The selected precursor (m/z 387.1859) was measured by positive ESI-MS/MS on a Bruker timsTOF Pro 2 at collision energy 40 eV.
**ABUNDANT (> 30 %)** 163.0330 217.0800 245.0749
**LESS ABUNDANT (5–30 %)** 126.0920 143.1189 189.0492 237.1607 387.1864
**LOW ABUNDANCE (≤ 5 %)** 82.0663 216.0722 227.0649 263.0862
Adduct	[M+H]+
Formula	C20H26N4O2S
Smiles	NC(=O)CC1CCN(C(=O)C2CCN(c3nc4ccccc4s3)CC2)CC1
